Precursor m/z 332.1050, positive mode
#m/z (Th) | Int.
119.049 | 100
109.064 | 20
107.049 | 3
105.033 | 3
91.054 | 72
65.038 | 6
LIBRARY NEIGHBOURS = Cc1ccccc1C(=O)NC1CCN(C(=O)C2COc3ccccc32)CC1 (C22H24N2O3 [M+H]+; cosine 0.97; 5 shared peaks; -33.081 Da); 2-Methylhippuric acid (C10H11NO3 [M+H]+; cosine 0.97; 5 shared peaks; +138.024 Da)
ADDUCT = [M+H]+
NEUTRAL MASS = 331.0975
FORMULA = C18H18ClNO3
FRAGMENTS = 119.049 C8H7O+, 109.064 C7H9O+, 91.054 C7H7+
RDBE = 10
SMILES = Cc1ccccc1C(=O)OCC(=O)NCCc1ccc(Cl)cc1
INSTRUMENT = Orbitrap ID-X
COLLISION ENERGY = NCE 60
